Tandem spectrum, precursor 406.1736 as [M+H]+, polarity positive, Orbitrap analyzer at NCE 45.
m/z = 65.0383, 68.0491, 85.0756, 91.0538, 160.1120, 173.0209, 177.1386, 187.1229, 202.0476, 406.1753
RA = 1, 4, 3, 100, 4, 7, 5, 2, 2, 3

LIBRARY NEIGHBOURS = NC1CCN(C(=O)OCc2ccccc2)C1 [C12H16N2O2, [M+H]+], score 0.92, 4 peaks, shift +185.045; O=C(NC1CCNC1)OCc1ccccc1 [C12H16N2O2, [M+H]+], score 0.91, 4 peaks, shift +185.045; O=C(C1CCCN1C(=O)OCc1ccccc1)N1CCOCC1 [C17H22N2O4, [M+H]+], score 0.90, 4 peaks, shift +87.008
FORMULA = C21H22F3N3O2
PRECURSOR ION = C21H23F3N3O2+
FRAGMENTS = 177.1386 C11H17N2+, 173.0209 C8H4F3O+, 160.1120 C11H14N+, 91.0538 C7H7+, 85.0756 C4H9N2+, 68.0491 C4H6N+
SMILES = O=C(CNC(=O)c1cccc(C(F)(F)F)c1)NC1CCN(Cc2ccccc2)C1
